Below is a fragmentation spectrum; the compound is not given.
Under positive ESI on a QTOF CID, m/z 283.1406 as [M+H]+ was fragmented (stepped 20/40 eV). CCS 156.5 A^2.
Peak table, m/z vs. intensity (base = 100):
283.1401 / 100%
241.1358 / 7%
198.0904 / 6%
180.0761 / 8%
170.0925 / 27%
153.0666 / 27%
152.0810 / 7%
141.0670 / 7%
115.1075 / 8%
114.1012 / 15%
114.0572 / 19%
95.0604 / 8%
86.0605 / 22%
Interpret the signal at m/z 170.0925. C7H12N3O2+
Top-ranked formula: C12H18N4O4
How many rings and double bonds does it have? 6
State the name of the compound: N-(1-{3-[(3-methyl-1,2,4-oxadiazol-5-yl)methoxy]azetidin-1-yl}-1-oxopropan-2-yl)acetamide
Putative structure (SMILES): o1nc(C)nc1COC1CN(C(=O)C(C)NC(C)=O)C1
